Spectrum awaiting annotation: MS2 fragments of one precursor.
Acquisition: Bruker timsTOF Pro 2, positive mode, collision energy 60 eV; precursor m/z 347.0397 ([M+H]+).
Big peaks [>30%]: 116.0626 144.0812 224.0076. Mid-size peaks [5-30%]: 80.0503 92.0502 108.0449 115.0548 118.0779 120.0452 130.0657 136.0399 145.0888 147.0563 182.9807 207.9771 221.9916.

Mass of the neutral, [M+H]+ basis: 347.0397 - 1.0073 = 346.0324 Da
The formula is C16H15BrN2O2 (+2.1 ppm, RDBE 10).
Fragment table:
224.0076 C10H11BrN+, loss of C6H5NO2
144.0812 C10H10N+, loss of C6H6BrNO2
136.0399 C7H6NO2+, loss of C9H10BrN
118.0779 C9H10+, loss of C7H6BrN2O2
116.0626 C9H8+, loss of C7H8BrN2O2
115.0548 C9H7+, loss of C7H9BrN2O2
108.0449 C6H6NO+, loss of C10H10BrNO
92.0502 C6H6N+, loss of C10H10BrNO2
80.0503 C5H6N+, loss of C11H10BrNO2
Substructures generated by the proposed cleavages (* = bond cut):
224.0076 *CN1CCc2c(Br)cccc2C1
144.0812 *CN1CCc2c(*)cccc2C1
136.0399 *Cc1ncccc1C(=O)O
108.0449 *C(=O)c1cccnc1*
Match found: C16H15BrN2O2 / O=C(O)c1cccnc1CN1CCc2c(Br)cccc2C1
